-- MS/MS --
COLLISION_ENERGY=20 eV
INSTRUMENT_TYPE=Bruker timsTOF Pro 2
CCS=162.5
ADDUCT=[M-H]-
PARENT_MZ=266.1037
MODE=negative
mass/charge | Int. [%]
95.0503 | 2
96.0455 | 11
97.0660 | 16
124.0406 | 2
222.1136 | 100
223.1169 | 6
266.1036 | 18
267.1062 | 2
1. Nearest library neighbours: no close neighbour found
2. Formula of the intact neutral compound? C13H17NO5
3. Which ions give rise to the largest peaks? 222.1136 C12H16NO3-; 97.0660 C6H9O-; 96.0455 C5H6NO-
4. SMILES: O=C(O)c1occc1CNC(=O)C1(O)CCCCC1
